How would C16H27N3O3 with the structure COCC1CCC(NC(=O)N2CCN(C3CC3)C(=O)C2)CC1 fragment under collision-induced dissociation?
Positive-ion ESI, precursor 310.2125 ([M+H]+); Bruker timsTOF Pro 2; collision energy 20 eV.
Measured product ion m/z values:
dominant [above 30% of base peak]: 113.108 184.108
intermediate [5-30%]: 95.086 139.087 141.103 156.114 310.213
minor [below 5%]: 84.081 111.092 127.112
